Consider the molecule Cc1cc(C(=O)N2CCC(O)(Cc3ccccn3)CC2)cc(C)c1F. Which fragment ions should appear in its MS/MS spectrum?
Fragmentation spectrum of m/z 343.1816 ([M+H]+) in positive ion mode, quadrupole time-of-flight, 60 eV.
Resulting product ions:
77.0395 (19) 103.0550 (34)
117.0579 (13) 123.0610 (100)[C8H8F+]
130.0660 (11) 143.0732 (13)[C10H9N+]
151.0559 (66)[C9H8FO+] 158.0974 (13)
CCS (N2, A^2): 182.2
